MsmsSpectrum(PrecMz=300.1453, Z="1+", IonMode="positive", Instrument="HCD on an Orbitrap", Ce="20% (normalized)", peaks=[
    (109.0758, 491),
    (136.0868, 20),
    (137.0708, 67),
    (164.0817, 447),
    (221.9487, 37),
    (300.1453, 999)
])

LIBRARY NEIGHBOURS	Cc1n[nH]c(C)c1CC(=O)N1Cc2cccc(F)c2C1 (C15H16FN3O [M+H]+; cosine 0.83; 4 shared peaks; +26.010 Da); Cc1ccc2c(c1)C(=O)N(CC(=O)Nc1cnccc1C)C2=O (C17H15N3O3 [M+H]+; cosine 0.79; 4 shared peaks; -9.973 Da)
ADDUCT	[M+H]+
NEUTRAL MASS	299.1382
FORMULA	C15H17N5O2
SMILES	Cc1nn(C)cc1CC(=O)Nc1cn(C)nc1-c1ccco1
